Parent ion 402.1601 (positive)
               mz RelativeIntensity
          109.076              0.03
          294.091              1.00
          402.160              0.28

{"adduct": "[M+H]+", "candidate_formulas": "C11H25ClFN9O2S (+0.9 ppm), C19H23N5O3S (+1.7 ppm), C11H19F4N9O3 (-4.7 ppm), C13H28ClN5O5S (+7.1 ppm); 119 CHNOPSFCl formulas within 10 ppm", "formula": "C19H23N5O3S", "fragments": "294.091 C13H16N3O3S+", "smiles": "Cc1ccnc(NC(=O)CCc2nc3cc(S(=O)(=O)N(C)C)ccc3n2C)c1", "instrument": "Bruker timsTOF Pro 2", "collision_energy": "20 eV", "ccs": "196.2"}
